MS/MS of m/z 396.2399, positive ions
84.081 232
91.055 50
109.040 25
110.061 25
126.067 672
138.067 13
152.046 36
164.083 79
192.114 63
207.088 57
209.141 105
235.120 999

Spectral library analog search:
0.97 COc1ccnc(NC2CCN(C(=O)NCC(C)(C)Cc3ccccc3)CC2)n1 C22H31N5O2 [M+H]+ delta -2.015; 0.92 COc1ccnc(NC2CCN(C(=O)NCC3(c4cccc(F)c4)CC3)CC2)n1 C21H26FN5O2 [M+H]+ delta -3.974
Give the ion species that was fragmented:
[M+H]+
Formulas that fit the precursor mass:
C22H29N5O2 (+1.3 ppm), C17H30ClN9 (+3.4 ppm), C17H35FN3O4P (-5.8 ppm); 35 CHNOPSFCl formulas within 10 ppm
Q: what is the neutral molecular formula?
C22H29N5O2
Peak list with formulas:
235.120 C11H15N4O2+, 126.067 C5H8N3O+, 84.081 C5H10N+
Top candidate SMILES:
n1ccc(OC)nc1NC1CCN(C(=O)NCC2(c3ccccc3)CCC2)CC1
Which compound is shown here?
4-[(4-methoxypyrimidin-2-yl)amino]-N-[(1-phenylcyclobutyl)methyl]piperidine-1-carboxamide
Instrument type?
Bruker timsTOF Pro 2
CE:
40 eV
Collision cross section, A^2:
191.0
